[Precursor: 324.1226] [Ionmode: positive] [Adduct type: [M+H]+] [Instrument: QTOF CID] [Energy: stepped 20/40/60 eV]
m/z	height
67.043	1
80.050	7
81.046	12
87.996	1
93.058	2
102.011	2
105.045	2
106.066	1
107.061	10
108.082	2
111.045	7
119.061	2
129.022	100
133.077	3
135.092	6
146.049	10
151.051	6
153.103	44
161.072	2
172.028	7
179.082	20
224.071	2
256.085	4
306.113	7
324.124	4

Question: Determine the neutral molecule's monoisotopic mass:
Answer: 323.1149
Question: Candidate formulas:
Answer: C14H18ClN5O2 (+1.3 ppm), C10H19FN5O4P (-1.7 ppm), C12H19F6NS (+3.4 ppm), C12H14F5N5 (-5.0 ppm); 53 CHNOPSFCl formulas within 10 ppm
Question: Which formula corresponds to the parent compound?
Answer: C14H18ClN5O2
Question: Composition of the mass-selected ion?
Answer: C14H19ClN5O2+
Question: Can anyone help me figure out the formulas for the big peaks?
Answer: 179.082 C9H11N2O2+; 153.103 C8H13N2O+; 129.022 C5H6ClN2+
Question: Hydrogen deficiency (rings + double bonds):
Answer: 8
Question: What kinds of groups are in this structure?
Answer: amide; pyrazole; aryl chloride
Question: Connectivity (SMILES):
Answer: Cn1cc(Cl)c(CNC(=O)C2CCCOC2c2cn[nH]c2)n1
